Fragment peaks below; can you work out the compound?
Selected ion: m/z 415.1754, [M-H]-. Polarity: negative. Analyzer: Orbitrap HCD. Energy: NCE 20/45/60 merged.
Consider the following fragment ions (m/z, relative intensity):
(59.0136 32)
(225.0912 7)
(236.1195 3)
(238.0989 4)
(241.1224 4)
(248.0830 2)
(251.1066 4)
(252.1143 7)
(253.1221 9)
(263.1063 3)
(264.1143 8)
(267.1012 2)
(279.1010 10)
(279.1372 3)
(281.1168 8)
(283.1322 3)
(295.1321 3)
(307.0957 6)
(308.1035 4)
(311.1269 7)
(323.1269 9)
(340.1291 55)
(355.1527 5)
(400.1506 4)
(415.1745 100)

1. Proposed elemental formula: C23H28O7
2. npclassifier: Terpenoids / Diterpenoids / Abeoabietane diterpenoids
3. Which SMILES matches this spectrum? COC(=O)C1(C)C(=O)C=CC2(C)c3c(O)cc(C(C)C)cc3C(O)C(OC(C)=O)C12
